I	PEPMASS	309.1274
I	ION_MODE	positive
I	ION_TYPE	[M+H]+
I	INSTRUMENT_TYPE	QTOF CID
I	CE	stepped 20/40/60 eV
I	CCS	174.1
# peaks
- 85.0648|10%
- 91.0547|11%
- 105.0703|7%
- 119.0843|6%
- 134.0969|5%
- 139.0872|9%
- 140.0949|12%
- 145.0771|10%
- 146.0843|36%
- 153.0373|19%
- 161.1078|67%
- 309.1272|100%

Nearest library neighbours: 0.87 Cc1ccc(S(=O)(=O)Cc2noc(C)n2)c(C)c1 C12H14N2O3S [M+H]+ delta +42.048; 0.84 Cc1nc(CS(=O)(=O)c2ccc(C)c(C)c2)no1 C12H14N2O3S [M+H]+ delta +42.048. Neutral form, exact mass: 308.1195. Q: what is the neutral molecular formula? C15H20N2O3S. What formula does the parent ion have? C15H21N2O3S+. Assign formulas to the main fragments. 153.0373 C8H9OS+; 140.0949 C7H12N2O+; 91.0547 C7H7+. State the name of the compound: 3-[(3,4-dimethylbenzenesulfonyl)methyl]-5-(2-methylpropyl)-1,2,4-oxadiazole. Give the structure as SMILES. Cc1ccc(S(=O)(=O)Cc2noc(CC(C)C)n2)cc1C.
